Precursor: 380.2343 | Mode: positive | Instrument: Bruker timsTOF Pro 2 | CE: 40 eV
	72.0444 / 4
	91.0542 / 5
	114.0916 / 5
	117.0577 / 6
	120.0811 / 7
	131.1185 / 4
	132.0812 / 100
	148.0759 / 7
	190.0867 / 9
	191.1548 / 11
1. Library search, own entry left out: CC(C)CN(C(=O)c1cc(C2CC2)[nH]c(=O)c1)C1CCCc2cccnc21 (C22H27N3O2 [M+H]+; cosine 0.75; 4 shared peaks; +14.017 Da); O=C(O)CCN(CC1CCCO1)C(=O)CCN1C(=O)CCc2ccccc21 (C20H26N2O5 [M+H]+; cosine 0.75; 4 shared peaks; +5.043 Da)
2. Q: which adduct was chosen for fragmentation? [M+H]+
3. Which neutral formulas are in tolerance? C23H29N3O2 (+2.8 ppm), C15H30F5N3O2 (+3.2 ppm), C15H34ClN7S (-3.9 ppm); 35 CHNOPSFCl formulas within 10 ppm
4. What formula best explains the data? C23H29N3O2
5. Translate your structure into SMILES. c1ccccc1CC(=O)NCCC(=O)N(CCC)C1CCCc2cccnc21
